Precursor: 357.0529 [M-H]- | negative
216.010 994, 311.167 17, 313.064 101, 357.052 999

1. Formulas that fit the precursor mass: C15H13F3N2O3S (+0.8 ppm), C12H20ClO8P (+4.9 ppm), C10H16F2N4O4S2 (+5.8 ppm); 148 CHNOPSFCl formulas within 10 ppm
2. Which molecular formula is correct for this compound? C15H13F3N2O3S
3. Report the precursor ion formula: C15H12F3N2O3S-
4. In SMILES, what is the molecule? Cc1c(C(=O)N2CCC(C(=O)O)C2)sc2nc(C(F)(F)F)ccc12
5. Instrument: Bruker timsTOF Pro 2
6. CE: 20 eV
7. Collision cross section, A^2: 189.0
